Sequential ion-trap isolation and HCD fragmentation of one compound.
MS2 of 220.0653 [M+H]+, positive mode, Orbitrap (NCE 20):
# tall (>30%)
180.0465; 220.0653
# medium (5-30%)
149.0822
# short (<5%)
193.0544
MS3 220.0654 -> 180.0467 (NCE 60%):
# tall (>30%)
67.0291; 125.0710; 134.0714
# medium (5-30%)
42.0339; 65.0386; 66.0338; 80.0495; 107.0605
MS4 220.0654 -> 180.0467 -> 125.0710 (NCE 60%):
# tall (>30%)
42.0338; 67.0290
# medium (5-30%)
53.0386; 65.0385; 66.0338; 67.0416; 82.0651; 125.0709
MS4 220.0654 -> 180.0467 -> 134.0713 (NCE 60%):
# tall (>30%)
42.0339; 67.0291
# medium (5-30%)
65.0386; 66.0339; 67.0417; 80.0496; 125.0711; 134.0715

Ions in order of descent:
C9H10N5S+ -(C2H2N)-> C7H8N4S+ -(NS)-> C7H8N3+
Which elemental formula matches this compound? C9H9N5S. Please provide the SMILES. Cc1cc(C)n2nc(SCC#N)nc2n1.
